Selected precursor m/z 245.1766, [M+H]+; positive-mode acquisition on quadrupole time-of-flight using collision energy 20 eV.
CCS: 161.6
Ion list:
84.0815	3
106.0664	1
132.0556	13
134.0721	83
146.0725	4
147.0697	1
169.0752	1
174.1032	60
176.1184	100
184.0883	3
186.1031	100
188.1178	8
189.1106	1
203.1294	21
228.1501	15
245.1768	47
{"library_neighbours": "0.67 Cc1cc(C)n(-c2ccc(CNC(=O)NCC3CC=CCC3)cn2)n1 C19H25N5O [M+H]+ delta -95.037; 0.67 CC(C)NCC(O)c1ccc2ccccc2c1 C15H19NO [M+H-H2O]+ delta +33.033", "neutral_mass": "244.1688", "formula": "C14H20N4", "smiles": "CC(C)n1ncc2cc(CNCC(=C)C)cnc21", "name": "(2-methylprop-2-en-1-yl)({[1-(propan-2-yl)-1H-pyrazolo[3,4-b]pyridin-5-yl]methyl})amine"}
